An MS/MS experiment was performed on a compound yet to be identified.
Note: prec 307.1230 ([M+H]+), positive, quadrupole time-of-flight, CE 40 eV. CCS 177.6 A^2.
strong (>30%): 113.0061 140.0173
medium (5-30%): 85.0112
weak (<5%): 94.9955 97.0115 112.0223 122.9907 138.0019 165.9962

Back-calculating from [M+H]+, 307.1230 - 1.0073 yields a neutral mass of 306.1157 Da.
The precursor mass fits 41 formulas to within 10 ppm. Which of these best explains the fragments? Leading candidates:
C11H19FN4O3S -1.5 ppm, 98%
C8H17F3N4O5 +2.0 ppm, 100%
C14H18N4O2S +2.2 ppm, 100%
C9H19ClN8S +5.0 ppm, 100%
C11H16F2N4O4 +5.8 ppm, 99%
Coverage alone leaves C14H18N4O2S and C8H17F3N4O5 tied. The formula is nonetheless C14H18N4O2S (+2.2 ppm, RDBE 8).
With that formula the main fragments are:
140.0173 C6H6NOS+, loss of C8H13N3O
113.0061 C5H5OS+, loss of C9H14N4O
112.0223 C5H6NS+, loss of C9H13N3O2
97.0115 C5H5S+, loss of C9H14N4O2
85.0112 C4H5S+, loss of C10H14N4O2
Portions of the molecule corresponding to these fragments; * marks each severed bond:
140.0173 *Cc1cc(C(N)=O)cs1
113.0061 *C(=O)c1csc(*)c1
112.0223 *NCc1cc(*)cs1
97.0115 *Cc1cc(*)cs1
Conclusion: 5-({[5-(cyclopentylmethyl)-1,3,4-oxadiazol-2-yl]amino}methyl)thiophene-3-carboxamide, C14H18N4O2S, NC(=O)c1csc(CNc2nnc(CC3CCCC3)o2)c1.
